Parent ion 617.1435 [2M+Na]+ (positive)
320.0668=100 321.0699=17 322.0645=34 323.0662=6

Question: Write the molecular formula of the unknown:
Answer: C14H16ClNO4
Question: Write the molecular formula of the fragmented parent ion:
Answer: C28H32Cl2N2NaO8+
Question: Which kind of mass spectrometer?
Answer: Bruker timsTOF Pro 2
Question: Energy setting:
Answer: stepped 20/40/60 eV
Question: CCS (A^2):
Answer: 244.6
